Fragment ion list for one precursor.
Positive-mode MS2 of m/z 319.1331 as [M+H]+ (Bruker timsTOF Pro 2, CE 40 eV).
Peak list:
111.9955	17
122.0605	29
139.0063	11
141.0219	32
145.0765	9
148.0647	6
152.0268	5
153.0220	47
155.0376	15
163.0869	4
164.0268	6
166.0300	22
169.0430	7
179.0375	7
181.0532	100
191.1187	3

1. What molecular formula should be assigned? C16H19ClN4O
2. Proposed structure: COc1cccc(CNC2CCN(c3ncccc3Cl)C2)n1
